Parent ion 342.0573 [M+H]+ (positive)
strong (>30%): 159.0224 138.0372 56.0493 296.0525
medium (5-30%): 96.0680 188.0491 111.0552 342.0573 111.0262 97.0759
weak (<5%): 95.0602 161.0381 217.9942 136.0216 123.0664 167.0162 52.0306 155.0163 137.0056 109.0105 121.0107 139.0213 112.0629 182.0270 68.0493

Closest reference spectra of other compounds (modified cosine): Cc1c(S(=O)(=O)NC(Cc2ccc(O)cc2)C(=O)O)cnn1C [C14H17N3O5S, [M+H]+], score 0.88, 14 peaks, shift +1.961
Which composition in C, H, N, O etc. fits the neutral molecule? C13H15N3O4S2
The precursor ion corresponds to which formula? C13H16N3O4S2+
Exercise: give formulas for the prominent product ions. 159.0224 C5H7N2O2S+; 138.0372 C7H8NS+; 56.0493 C3H6N+
SMILES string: Cc1c(S(=O)(=O)N2CCc3sccc3C2C(=O)O)cnn1C
Instrument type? Orbitrap ID-X
Energy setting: merged NCE 20/30/60
